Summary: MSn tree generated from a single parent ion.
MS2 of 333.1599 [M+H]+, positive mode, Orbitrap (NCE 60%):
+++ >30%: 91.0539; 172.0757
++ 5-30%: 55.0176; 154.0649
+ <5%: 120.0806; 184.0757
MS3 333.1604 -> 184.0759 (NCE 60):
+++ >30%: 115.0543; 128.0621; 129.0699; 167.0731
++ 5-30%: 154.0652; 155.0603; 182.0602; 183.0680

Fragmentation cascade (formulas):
C21H21N2O2+ -(C9H11NO)-> C12H10NO+
formula: C21H20N2O2
smiles: CC(=O)Nc1cccc2ccc3c(c12)CN(Cc1ccccc1)CO3
name: N-(2-benzyl-2,3-dihydro-1H-naphtho[1,2-e][1,3]oxazin-10-yl)acetamide
